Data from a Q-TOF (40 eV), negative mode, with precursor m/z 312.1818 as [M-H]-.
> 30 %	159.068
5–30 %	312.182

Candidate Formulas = C17H31NS2 (-2.3 ppm), C17H23N5O (-3.8 ppm), C9H25ClFN9 (-4.7 ppm), C10H25F2N7S (+9.8 ppm); 19 CHNOPSFCl formulas within 10 ppm
Formula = C17H23N5O
Smiles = CC(C)N1CCC(C(=O)Nc2cc(-c3ccncc3)n[nH]2)CC1
